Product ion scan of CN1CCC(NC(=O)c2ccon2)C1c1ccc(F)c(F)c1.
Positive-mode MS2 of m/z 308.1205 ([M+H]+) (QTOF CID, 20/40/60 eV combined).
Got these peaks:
[96.009,99] "C4H2NO2+",[127.037,163] "C7H5F2+",[133.045,107] "C9H6F+",[135.045,150],[145.045,59] "C10H6F+",[151.036,37] "C9H5F2+",[153.050,106] "C9H7F2+",[154.048,38] "C8H6F2N+",[164.043,70] "C10H6F2+",[165.051,93] "C10H7F2+",[167.063,33],[179.055,40] "C10H7F2N+",[180.062,48] "C10H8F2N+",[181.070,51] "C10H9F2N+",[182.078,192] "C10H10F2N+",[192.103,80],[194.079,83] "C11H10F2N+",[196.094,535] "C11H12F2N+",[308.121,999] "C15H16F2N3O2+"
